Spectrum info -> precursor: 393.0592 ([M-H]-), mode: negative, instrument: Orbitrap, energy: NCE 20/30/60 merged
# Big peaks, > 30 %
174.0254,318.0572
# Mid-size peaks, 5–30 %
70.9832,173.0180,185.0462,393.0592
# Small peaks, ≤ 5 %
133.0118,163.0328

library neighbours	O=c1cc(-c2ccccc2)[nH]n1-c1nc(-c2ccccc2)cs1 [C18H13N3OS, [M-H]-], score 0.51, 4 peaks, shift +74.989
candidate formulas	C14H20Cl2F4N2S (+1.1 ppm), C18H14N6OS2 (-1.5 ppm), C14H14ClF3N4O4 (+2.3 ppm), C18H8F6N4 (+2.9 ppm), C12H25Cl2N2O4PS (+3.8 ppm); 105 CHNOPSFCl formulas within 5 ppm
formula	C18H14N6OS2
smiles	CSc1nnnn1-c1ccc(C(=O)Nc2nc(-c3ccccc3)cs2)cc1
